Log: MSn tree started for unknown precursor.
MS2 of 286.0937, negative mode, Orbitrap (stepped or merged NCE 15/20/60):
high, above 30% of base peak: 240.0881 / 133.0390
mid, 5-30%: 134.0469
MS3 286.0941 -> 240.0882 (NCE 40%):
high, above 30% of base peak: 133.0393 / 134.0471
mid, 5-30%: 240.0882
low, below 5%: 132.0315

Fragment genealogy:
C13H12N5O3- -(CH2O2)-> C12H10N5O-
ADDUCT: [M+HCOO]-
FORMULA: C12H11N5O
CLASS: Imidazopyrimidines / Purines and purine derivatives
SMILES: Oc1cccc(CNc2ncnc3nc[nH]c23)c1
